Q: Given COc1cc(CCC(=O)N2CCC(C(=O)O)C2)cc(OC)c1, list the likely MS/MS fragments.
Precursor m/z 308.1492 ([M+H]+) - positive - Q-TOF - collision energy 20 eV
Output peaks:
98.0607 8 C5H8NO+
116.0714 59 C5H10NO2+
151.0760 22 C9H11O2+
165.0922 23 C10H13O2+
193.0869 100 C11H13O3+
308.1500 42 C16H22NO5+
Ion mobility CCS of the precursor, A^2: 173.7
